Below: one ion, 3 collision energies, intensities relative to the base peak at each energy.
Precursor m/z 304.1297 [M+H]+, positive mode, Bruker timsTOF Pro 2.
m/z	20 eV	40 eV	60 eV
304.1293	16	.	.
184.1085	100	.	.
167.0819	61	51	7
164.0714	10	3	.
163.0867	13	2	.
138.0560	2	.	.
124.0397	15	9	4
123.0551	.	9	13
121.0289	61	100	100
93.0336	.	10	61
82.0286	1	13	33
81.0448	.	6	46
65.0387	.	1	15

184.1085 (C8H14N3O2+) rules the low-energy spectrum, and 121.0289 (C7H5O2+) rules the high-energy one.
- Fragment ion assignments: 184.1085 C8H14N3O2+, 167.0819 C8H11N2O2+, 163.0867 C9H11N2O+, 124.0397 C6H6NO2+, 123.0551 C6H7N2O+, 121.0289 C7H5O2+, 93.0336 C6H5O+, 82.0286 C4H4NO+
- From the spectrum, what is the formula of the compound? C15H17N3O4
- Putative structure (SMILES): c1(C)noc(C)c1C(=O)NCCNC(=O)c1ccccc1O
